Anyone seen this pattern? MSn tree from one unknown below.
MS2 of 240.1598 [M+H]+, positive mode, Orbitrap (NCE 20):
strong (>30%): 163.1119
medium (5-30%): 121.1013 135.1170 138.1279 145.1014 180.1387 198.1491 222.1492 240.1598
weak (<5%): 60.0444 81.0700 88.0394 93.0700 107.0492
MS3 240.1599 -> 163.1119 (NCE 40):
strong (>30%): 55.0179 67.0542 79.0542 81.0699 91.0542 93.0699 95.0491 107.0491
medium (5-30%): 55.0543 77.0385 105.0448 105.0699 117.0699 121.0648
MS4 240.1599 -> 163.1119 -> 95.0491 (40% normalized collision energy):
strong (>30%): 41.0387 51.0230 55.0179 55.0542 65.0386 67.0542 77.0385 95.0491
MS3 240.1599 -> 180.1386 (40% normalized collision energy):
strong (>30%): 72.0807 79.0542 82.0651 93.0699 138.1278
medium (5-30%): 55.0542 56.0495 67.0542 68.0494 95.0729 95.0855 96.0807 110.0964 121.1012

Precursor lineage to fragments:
C13H22NO3+ -(C2H7NO2)-> C11H15O+ -(C5H8)-> C6H7O+
C13H22NO3+ -(C2H4O2)-> C11H18NO+
Q: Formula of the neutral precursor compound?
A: C13H21NO3
Q: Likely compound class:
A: Organic acids and derivatives > Carboxylic acids and derivatives > Amino acids, peptides, and analogues
Q: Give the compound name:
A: (5E,7E)-3-acetamidoundeca-5,7-dienoic acid
Q: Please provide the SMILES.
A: CCCC=CC=CCC(CC(=O)O)NC(C)=O
